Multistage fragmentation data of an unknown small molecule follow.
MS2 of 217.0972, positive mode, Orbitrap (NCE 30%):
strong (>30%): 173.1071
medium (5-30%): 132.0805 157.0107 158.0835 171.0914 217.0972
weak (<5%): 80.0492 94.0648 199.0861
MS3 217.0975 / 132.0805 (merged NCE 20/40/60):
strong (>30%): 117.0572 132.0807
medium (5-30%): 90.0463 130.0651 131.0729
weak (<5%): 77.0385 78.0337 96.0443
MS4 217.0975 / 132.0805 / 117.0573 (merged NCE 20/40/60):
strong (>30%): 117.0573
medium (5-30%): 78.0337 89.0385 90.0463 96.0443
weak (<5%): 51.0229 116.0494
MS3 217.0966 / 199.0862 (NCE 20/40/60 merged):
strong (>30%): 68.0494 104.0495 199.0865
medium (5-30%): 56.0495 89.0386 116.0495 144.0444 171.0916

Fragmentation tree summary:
C12H13N2O2+, minus H2O gives C12H11N2O+
Fragmented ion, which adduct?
[M+H]+
Deduce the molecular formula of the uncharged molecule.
C12H12N2O2
Structure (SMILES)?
Cc1cc(C(=O)O)c(C)n1-c1ccccn1
Compound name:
2,5-dimethyl-1-(pyridin-2-yl)-1H-pyrrole-3-carboxylic acid
